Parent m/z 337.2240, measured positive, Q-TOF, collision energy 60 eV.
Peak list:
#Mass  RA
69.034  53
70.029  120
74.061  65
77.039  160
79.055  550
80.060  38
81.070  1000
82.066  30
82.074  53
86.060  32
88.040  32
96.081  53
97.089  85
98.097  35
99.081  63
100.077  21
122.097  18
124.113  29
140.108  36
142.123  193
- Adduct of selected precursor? [M+H]+
- Best-fit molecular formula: C17H28N4O3
- Can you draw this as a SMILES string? CC(C)c1noc(CCCNC(=O)N2CCOC3(CCCC3)C2)n1
- What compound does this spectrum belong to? N-{3-[3-(propan-2-yl)-1,2,4-oxadiazol-5-yl]propyl}-6-oxa-9-azaspiro[4.5]decane-9-carboxamide
